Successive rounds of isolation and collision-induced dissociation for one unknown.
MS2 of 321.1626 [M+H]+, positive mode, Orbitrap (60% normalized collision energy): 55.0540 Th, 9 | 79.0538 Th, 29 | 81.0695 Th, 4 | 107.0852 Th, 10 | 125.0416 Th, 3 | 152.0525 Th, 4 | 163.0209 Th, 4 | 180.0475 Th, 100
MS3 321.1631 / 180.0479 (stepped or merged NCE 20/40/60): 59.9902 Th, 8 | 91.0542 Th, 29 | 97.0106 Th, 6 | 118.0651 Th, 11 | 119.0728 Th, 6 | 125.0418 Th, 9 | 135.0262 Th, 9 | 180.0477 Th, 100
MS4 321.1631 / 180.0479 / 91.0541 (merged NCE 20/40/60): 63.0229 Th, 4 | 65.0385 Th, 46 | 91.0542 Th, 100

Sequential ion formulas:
C17H25N2O2S+, minus C8H15NO gives C9H10NOS+, minus C2H3NOS gives C7H7+
FORMULA	C17H24N2O2S
SMILES	NC(=O)c1c(NC(=O)CCC2CCCC2)sc2c1CCCC2
